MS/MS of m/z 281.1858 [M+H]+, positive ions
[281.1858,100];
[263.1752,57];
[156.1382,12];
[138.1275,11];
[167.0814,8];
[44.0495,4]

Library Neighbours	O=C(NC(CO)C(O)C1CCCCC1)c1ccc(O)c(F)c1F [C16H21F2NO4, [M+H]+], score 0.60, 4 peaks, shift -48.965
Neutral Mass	280.1787
Candidate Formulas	C13H26F2N2S (+0.2 ppm), C15H24N2O3 (-0.6 ppm), C8H24N8OS (-3.1 ppm), C9H25N6O2P (+3.1 ppm), C12H25FN2O4 (-4.7 ppm); 7 CHNOPSFCl formulas within 5 ppm
Formula	C15H24N2O3
Neutral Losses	H2O (water) to 263.1752
Rdbe	5
Smiles	CC(C)(O)C1CCN(Cc2noc3c2COCC3)CC1
Instrument	Orbitrap ID-X
Collision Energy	20% (normalized)
